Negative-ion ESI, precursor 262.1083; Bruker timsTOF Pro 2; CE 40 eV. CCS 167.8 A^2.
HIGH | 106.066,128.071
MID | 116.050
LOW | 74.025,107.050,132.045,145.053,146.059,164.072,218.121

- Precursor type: [M-H]-
- Neutral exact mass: 263.1158
- Provide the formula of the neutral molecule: C14H17NO4
- Please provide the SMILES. Cc1ccc(C(=O)O)cc1NC(=O)COCC1CC1
